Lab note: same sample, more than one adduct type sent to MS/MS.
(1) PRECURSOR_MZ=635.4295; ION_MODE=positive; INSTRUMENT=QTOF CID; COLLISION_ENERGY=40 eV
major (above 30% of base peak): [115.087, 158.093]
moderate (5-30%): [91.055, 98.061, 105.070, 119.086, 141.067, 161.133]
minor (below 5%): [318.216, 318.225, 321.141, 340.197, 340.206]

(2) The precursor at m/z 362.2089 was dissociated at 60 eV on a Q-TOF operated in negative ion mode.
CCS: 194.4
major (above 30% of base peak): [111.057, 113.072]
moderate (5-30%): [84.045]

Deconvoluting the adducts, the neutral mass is 317.2111 from 635.4295 as [2M+H]+; 317.2107 from 362.2089 as [M+HCOO]-.
- Which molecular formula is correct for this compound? C18H27N3O2
- Formula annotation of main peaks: from the [2M+H]+ precursor, 161.133 C12H17+, 158.093 C6H12N3O2+, 141.067 C6H9N2O2+, 115.087 C5H11N2O+, 91.055 C7H7+
- Identify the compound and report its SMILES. C(CC)(CC)C(NC(=O)NCC1CCC(=O)N1)c1ccccc1
